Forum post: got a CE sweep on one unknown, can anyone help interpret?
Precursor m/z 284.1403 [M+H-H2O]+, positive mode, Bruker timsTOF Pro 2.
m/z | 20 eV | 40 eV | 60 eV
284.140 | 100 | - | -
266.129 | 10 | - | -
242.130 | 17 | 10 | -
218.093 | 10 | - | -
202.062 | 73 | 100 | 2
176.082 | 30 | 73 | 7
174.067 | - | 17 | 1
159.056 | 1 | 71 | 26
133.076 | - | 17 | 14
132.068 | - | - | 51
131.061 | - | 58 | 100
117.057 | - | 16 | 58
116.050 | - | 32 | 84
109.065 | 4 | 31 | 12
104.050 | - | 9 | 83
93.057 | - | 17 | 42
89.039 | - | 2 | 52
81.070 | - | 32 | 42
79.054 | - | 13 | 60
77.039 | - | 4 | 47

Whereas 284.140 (C16H18N3O2+) is the most intense fragment under gentle conditions, 131.061 (C8H7N2+) prevails under harsh ones.
{"fragments": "242.130 C14H16N3O+; 202.062 C10H8N3O2+; 176.082 C9H10N3O+; 174.067 C9H8N3O+; 159.056 C9H7N2O+; 133.076 C8H9N2+; 132.068 C8H8N2+; 131.061 C8H7N2+", "formula": "C16H19N3O3", "smiles": "O=C(CC1(O)CCCC1)Nc1cccc(-n2cc[nH]c2=O)c1"}
